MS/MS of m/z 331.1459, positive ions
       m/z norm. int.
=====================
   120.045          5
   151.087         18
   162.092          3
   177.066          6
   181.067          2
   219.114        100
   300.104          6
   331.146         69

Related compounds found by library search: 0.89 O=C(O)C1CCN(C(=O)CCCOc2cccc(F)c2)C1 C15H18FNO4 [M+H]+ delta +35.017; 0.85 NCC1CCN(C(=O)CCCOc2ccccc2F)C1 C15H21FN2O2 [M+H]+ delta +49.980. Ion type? [M+H]+. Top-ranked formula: C18H19FN2O3. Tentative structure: C(CCC(=O)Nc1ccc(C(=O)NC)cc1)Oc1ccccc1F. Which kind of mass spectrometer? Bruker timsTOF Pro 2. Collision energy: 20 eV. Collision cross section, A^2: 183.8.
